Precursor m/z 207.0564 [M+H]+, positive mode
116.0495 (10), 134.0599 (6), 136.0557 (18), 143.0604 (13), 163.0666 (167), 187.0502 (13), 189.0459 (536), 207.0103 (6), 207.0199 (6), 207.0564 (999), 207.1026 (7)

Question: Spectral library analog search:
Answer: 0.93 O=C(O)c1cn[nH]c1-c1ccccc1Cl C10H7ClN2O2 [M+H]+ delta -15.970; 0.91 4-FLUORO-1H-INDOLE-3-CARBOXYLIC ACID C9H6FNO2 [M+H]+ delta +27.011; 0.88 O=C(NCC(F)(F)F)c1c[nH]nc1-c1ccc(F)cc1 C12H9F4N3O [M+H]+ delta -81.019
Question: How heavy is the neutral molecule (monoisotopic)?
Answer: 206.0492
Question: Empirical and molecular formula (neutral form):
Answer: C10H7FN2O2
Question: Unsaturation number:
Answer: 8
Question: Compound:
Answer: 3-(2-FLUOROPHENYL)-1H-PYRAZOLE-4-CARBOXYLIC ACID
Question: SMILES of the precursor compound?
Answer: O=C(O)c1cn[nH]c1-c1ccccc1F
Question: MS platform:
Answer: Orbitrap ID-X
Question: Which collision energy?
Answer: NCE 20
